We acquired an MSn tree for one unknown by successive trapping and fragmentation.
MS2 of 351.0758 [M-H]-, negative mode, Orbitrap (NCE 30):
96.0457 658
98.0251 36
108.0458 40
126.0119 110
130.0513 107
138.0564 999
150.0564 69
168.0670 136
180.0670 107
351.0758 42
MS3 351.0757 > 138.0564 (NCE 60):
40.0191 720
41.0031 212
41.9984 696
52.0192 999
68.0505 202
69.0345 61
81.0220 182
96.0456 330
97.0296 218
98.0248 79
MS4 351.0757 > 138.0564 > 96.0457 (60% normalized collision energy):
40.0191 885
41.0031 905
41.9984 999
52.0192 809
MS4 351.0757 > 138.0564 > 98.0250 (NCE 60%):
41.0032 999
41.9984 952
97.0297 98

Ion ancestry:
C16H16ClN2O5- -(C9H8ClNO3)-> C7H8NO2- -(C2H2O)-> C5H6NO-
C16H16ClN2O5- -(C9H8ClNO3)-> C7H8NO2- -(C3H4)-> C4H4NO2-
Question: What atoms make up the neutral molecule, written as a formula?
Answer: C16H17ClN2O5
Question: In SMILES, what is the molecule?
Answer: O=C(NC1(C(=O)O)CCOC1)C1CC(=O)N(c2ccccc2Cl)C1
